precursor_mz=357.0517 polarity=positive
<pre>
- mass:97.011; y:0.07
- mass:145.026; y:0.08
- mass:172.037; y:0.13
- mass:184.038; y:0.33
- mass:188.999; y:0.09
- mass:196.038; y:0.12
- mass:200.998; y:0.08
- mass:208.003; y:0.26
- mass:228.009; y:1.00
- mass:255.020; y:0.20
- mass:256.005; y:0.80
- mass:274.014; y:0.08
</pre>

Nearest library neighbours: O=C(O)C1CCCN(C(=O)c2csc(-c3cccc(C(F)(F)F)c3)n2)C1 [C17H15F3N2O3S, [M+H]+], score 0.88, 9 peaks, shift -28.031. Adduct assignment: [M+H]+. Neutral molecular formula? C15H11F3N2O3S. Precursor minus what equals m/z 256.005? C4H7NO2. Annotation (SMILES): O=C(NC1(C(=O)O)CC1)c1csc(-c2cccc(C(F)(F)F)c2)n1. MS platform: Bruker timsTOF Pro 2. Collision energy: 60 eV. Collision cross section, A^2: 179.5.
